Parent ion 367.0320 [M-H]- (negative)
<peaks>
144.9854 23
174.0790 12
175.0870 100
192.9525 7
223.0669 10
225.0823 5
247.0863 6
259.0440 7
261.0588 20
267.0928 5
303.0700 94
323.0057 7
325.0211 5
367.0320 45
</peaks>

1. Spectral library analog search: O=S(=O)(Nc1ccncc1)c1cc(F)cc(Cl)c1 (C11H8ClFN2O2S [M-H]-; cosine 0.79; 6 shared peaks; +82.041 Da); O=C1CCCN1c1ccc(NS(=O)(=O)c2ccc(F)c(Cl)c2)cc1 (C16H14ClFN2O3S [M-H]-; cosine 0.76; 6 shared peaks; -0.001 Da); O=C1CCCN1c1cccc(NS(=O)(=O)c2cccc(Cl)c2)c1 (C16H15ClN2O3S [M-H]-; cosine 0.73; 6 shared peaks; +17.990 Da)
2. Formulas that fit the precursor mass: C15H14FN2O4PS (-0.9 ppm), C16H14ClFN2O3S (-1.3 ppm), C9H11ClF2N8O2S (+2.9 ppm), C16H12Cl2F2N4 (-3.9 ppm); 90 CHNOPSFCl formulas within 5 ppm
3. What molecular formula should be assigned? C16H14ClFN2O3S
4. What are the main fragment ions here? 325.0211 C14H11ClFN2O2S-; 323.0057 C14H9ClFN2O2S-; 175.0870 C10H11N2O-; 174.0790 C10H10N2O-
5. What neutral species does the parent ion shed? C2H2O (ketene) to 325.0211
6. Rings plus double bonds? 10
7. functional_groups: amide; aniline nitrogen; sulfonamide; benzene ring; aryl fluoride; aryl chloride
8. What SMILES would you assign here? CC(=O)N1Cc2ccc(NS(=O)(=O)c3cc(F)cc(Cl)c3)cc2C1
9. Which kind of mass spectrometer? Orbitrap ID-X
10. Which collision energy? NCE 45
